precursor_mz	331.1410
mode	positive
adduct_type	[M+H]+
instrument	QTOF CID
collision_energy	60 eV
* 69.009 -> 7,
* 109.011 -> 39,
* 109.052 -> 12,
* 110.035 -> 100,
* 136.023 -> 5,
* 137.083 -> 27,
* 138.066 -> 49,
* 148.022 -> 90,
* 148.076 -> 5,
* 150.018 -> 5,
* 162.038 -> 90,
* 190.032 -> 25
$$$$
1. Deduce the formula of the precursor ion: C16H19N4O4+
2. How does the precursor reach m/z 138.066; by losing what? C10H11NO3
3. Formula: C16H18N4O4
4. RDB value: 10
5. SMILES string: CCn1nc(C)c(C(=O)N2CCOc3ccccc3C2C(=O)O)n1
